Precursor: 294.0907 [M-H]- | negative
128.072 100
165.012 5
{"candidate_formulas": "C15H18ClNO3 (+1.5 ppm), C13H20ClF2NS (+2.3 ppm), C8H15ClFN7O2 (+6.8 ppm), C13H15ClFN5 (-6.9 ppm), C8H17N5O5S (+10.0 ppm); 36 CHNOPSFCl formulas within 10 ppm", "formula": "C15H18ClNO3", "fragments": "165.012 C9H6ClO-; 128.072 C6H10NO2-", "smiles": "O=C(O)C1CCCCN1C(=O)CCc1ccc(Cl)cc1", "instrument": "Bruker timsTOF Pro 2", "collision_energy": "40 eV", "ccs": "171.8"}
